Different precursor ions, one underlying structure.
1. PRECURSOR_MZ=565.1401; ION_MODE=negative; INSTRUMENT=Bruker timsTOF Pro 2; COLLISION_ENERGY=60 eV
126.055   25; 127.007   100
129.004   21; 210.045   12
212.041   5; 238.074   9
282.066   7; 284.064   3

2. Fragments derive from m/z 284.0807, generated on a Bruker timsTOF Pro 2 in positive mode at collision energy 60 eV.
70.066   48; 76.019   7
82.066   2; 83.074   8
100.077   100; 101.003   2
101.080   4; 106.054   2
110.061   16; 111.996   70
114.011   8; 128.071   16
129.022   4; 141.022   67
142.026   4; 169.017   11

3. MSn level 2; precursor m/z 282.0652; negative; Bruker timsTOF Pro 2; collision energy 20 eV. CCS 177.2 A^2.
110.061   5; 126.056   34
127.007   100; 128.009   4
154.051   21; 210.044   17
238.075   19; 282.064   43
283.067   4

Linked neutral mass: 283.0737 from 565.1401 as [2M-H]-; 283.0734 from 284.0807 as [M+H]+; 283.0725 from 282.0652 as [M-H]-
1. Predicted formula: C12H14ClN3O3
2. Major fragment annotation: from the [2M-H]- precursor, 282.066 C12H13ClN3O3-; 238.074 C11H13ClN3O-; 210.045 C9H9ClN3O-; 127.007 C5H4ClN2-
3. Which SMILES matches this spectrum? O=C(CN1CCCC1C(=O)O)Nc1ccc(Cl)cn1
